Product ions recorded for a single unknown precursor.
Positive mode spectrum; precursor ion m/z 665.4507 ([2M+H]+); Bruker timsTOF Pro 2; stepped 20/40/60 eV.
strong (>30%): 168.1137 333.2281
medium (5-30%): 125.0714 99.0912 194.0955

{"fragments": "333.2281 C18H29N4O2+; 168.1137 C8H14N3O+; 125.0714 C6H9N2O+", "formula": "C18H28N4O2", "groups": "tertiary amine; urea; piperazine", "smiles": "O=C(NC1CCCC(C2CC2)C1)N1CCN(Cc2ccon2)CC1", "name": "N-(3-cyclopropylcyclohexyl)-4-[(1,2-oxazol-3-yl)methyl]piperazine-1-carboxamide"}
